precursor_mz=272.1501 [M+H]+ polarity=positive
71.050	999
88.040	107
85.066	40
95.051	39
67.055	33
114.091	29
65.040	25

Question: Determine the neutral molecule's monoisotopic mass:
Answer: 271.1420
Question: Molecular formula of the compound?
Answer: C13H21NO5
Question: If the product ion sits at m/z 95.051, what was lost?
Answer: C7H15NO4
Question: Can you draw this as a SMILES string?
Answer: O=C(O)CN(C(=O)CC1CCCO1)C1CCOCC1
Question: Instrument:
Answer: Bruker timsTOF Pro 2
Question: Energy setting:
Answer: 60 eV
Question: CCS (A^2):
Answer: 161.6
